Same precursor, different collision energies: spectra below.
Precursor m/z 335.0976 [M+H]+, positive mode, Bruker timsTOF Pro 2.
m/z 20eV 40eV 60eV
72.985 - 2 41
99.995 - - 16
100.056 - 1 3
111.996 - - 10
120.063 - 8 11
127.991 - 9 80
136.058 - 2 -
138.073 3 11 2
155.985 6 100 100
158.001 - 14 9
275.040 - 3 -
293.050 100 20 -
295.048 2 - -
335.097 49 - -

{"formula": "C14H17ClF2N2O3", "smiles": "CC(C)Oc1ncc(C(=O)N2CCC(O)(C(F)F)C2)cc1Cl", "name": "1-[5-chloro-6-(propan-2-yloxy)pyridine-3-carbonyl]-3-(difluoromethyl)pyrrolidin-3-ol"}
